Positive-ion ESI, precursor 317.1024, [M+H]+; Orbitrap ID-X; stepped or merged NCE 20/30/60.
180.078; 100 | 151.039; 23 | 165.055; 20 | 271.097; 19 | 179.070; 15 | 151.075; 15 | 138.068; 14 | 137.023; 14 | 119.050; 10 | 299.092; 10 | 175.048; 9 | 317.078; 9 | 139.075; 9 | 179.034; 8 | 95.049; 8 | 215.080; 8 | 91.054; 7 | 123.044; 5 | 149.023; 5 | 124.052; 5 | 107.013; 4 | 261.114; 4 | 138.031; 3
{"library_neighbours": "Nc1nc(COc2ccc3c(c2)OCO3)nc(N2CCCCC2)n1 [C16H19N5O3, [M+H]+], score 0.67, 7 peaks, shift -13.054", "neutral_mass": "316.0947", "formula": "C17H16O6", "smiles": "COc1ccc(C(=O)COc2ccc3c(c2)OCO3)cc1OC", "name": "2-(1,3-benzodioxol-5-yloxy)-1-(3,4-dimethoxyphenyl)ethanone"}
